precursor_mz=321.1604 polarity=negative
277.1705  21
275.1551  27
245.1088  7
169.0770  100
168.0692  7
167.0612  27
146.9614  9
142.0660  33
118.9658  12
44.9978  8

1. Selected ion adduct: [M-H]-
2. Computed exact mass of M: 322.1681
3. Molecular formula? C20H22N2O2
4. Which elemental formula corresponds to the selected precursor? C20H21N2O2-
5. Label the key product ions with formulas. 277.1705 C19H21N2-; 275.1551 C19H19N2-; 169.0770 C11H9N2-; 167.0612 C11H7N2-; 142.0660 C10H8N-
6. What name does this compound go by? Apovincaminic acid
7. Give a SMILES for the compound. CCC12C=C(C(=O)O)n3c4c(c5ccccc53)CCN(CCC1)C42
8. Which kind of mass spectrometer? Orbitrap ID-X
9. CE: NCE 60
